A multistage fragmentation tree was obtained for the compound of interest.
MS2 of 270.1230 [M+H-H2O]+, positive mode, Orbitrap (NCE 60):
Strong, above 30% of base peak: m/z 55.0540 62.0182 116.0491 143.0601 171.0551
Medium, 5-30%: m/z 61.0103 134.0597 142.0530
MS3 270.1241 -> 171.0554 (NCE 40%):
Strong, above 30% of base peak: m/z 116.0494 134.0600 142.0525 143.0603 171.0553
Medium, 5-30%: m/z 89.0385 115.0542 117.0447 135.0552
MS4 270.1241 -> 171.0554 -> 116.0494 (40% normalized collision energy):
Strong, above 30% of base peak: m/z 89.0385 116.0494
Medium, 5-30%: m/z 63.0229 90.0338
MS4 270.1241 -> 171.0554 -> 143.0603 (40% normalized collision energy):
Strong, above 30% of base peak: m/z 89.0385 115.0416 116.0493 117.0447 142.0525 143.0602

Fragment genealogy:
C15H16N3O2+ -(C5H9NO)-> C10H7N2O+ -(C2HNO)-> C8H6N+
C15H16N3O2+ -(C5H9NO)-> C10H7N2O+ -(CO)-> C9H7N2+
{"formula": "C15H17N3O3", "smiles": "CC(NC(=O)c1ccc(-n2cccn2)cc1)C(C)C(=O)O"}
